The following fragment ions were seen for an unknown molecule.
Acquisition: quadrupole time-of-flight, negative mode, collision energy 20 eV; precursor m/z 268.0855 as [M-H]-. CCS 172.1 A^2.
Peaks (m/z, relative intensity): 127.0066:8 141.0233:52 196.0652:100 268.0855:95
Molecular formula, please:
C12H16ClN3O2
Which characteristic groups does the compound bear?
carboxylic acid, tertiary amine, pyridine, piperazine, aryl chloride
Structure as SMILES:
O=C(O)CCN1CCN(c2ccc(Cl)cn2)CC1
Identified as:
3-[4-(5-chloropyridin-2-yl)piperazin-1-yl]propanoic acid
